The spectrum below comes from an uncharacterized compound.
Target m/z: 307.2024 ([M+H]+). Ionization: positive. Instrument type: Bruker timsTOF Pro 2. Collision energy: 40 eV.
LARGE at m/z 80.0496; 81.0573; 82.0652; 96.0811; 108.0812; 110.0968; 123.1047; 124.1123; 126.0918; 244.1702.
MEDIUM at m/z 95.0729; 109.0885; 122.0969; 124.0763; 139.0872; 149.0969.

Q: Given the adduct [M+H]+, what is the neutral mass? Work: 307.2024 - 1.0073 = 306.1951 Da.
Filtering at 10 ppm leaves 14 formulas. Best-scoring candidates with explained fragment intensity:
C10H26N8OS +0.3 ppm, 90%
C17H26N2O3 +2.6 ppm, 100%
C11H27N6O2P +5.9 ppm, 97%
C12H24F2N6O -9.3 ppm, 97%
Fragment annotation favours C17H26N2O3, with a +2.6 ppm error and RDBE of 6.
Fragment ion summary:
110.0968 C7H12N+, loss of C10H15NO3
108.0812 C7H10N+, loss of C10H17NO3
96.0811 C6H10N+, loss of C11H17NO3
81.0573 C5H7N+, loss of C12H20NO3
80.0496 C5H6N+, loss of C12H21NO3
Formula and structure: C17H26N2O3; Cc1cccc(C)c1OCCN1CCCC(O)(CC(N)=O)C1
The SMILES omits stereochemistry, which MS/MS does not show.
